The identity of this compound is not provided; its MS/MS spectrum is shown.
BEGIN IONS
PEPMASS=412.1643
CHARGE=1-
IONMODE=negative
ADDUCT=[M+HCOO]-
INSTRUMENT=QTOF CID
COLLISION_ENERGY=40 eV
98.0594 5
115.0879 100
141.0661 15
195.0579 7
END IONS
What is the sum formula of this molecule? C18H26ClN3O3
Output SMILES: CCNC(=O)C(C)NC(=O)NCC1(c2cccc(Cl)c2)CCOCC1
What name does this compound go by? 2-[({[4-(3-chlorophenyl)oxan-4-yl]methyl}carbamoyl)amino]-N-ethylpropanamide
